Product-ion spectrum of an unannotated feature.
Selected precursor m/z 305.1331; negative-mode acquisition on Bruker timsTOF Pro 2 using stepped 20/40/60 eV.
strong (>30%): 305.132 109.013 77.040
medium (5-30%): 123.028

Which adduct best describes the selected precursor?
[M-H]-
Based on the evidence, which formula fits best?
C16H22N2O2S
Please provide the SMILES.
CC(C)(NC(=O)CSc1ccccc1)C(=O)N1CCCC1
So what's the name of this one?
N-[2-methyl-1-oxo-1-(pyrrolidin-1-yl)propan-2-yl]-2-(phenylsulfanyl)acetamide
